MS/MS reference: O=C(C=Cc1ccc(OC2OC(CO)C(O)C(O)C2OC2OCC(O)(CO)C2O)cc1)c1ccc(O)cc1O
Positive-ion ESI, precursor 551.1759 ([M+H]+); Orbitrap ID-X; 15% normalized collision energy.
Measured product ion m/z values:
m/z (Th)	intensity	Annotation
115.0387	3	C5H7O3+
133.0493	6	C5H9O4+
257.0808	100	C15H13O4+
287.1256	3
419.1332	14	C21H23O9+
